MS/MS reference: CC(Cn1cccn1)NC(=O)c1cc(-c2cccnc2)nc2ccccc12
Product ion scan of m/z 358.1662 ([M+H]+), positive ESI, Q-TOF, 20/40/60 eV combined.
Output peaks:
358.1671 51 C21H20N5O+
290.1296 37 C18H16N3O+
233.0727 17 C15H9N2O+
232.0879 3 C15H10N3+
205.0770 100 C14H9N2+
178.0659 4
151.0548 5
128.0501 6 C9H6N+
CCS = 193.5
